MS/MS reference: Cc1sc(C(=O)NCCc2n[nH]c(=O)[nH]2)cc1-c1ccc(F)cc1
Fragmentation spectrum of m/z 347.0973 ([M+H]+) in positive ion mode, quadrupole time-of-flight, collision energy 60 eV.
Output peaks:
strong (>30%): 147.061
medium (5-30%): 219.028 [C12H8FOS+] 146.054 127.055 133.046
weak (<5%): 134.053 189.019 [C11H6FS+] 171.027 [C11H7S+] 191.033 [C11H8FS+] 176.010 190.025 [C11H7FS+] 145.045
Collision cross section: 189.8
